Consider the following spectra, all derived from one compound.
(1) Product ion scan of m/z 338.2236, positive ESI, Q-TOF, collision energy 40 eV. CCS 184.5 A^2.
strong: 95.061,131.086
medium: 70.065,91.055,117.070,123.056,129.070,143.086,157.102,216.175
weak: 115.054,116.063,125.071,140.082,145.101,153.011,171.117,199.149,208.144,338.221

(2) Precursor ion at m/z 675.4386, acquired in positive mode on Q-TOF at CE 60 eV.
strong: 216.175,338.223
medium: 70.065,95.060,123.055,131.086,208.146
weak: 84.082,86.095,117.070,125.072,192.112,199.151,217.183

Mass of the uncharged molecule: 337.2163 from 338.2236 as [M+H]+; 337.2157 from 675.4386 as [2M+H]+.
State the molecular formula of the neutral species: C21H27N3O. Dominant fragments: from the [M+H]+ precursor, 131.086 C10H11+, 123.056 C6H7N2O+, 117.070 C9H9+, 95.061 C5H7N2+, 70.065 C4H8N+. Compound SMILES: Cn1cc(CC(=O)N2CCCC2CC2CCCc3ccccc32)cn1.
